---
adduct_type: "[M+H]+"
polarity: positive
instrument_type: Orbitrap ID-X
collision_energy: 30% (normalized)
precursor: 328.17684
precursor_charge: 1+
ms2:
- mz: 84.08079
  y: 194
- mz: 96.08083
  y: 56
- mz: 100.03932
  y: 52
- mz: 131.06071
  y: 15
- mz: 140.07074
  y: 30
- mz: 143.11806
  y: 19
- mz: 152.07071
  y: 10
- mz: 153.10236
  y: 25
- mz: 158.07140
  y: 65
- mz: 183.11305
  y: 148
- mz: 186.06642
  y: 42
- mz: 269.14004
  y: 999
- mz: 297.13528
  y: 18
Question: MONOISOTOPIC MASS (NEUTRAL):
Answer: 327.1695
Question: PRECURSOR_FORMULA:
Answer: C17H22N5O2+
Question: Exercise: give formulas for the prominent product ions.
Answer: 269.14004 C15H17N4O+; 186.06642 C10H8N3O+; 183.11305 C9H15N2O2+; 158.07140 C9H8N3+; 140.07074 C7H10NO2+; 96.08083 C6H10N+; 84.08079 C5H10N+
Question: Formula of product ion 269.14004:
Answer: C15H17N4O+
Question: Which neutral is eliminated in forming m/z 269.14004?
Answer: C2H5NO
Question: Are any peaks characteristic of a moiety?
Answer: 84.08079 = tetrahydropyridinium (piperidine type)
Question: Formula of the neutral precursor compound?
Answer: C17H21N5O2
Question: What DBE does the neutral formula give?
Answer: 10
Question: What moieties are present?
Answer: amide; benzene ring; piperidine
Question: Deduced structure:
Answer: CNC(=O)C1CCCCN1C(=O)Cn1cnc(-c2ccccc2)n1
